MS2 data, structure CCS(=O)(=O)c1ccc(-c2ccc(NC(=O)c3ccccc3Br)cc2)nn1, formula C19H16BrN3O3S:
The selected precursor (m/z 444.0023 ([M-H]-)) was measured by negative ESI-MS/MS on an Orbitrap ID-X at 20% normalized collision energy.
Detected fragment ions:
Mass,Relative intensity,ion
444.0025,1.00,C19H15BrN3O3S-
78.9181,0.30,
253.0278,0.17,
397.9510,0.11,
325.9659,0.07,
288.0441,0.03,C13H10N3O3S-
93.0009,0.02,
351.9441,0.02,
